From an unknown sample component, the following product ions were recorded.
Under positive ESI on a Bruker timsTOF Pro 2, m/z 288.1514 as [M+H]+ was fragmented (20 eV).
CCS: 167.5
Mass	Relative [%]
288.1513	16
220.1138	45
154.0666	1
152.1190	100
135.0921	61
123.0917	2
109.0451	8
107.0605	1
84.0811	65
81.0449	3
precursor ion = C16H19FN3O+
formula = C16H18FN3O
smiles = O=C(Cc1ccc(F)cc1)N1CCCCC1c1cn[nH]c1
